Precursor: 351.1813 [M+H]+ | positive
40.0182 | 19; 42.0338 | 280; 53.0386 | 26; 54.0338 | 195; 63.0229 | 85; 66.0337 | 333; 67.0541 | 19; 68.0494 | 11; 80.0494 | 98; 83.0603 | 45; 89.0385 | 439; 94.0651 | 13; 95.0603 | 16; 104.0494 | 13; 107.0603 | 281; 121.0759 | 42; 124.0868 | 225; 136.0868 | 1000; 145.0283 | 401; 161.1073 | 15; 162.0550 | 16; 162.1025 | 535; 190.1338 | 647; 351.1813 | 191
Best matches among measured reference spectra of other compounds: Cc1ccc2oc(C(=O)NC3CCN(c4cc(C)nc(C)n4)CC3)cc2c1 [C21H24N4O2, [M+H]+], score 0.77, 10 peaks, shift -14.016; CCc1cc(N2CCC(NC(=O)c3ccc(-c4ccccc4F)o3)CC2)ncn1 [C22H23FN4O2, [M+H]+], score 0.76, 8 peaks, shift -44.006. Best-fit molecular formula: C20H22N4O2. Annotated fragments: 190.1338 C11H16N3+, 162.1025 C9H12N3+, 136.0868 C7H10N3+. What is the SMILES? c1cccc2oc(C(=O)NC3CCN(c4cc(C)nc(C)n4)CC3)cc12. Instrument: Orbitrap ID-X, MSn scans merged into one pseudo-MS2. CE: stepped or merged NCE 20/40/45/60.
